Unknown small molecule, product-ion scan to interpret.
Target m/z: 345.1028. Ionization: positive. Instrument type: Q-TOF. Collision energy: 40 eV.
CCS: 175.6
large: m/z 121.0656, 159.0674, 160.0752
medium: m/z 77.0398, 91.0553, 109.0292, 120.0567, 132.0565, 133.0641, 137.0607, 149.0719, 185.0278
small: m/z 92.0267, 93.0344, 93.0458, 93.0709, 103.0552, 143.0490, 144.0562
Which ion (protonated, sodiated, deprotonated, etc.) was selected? [M+H]+
Formula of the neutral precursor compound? C16H16N4O3S
Top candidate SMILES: CCOc1ccc(S(=O)(=O)Nc2cccnc2-n2cccn2)cc1
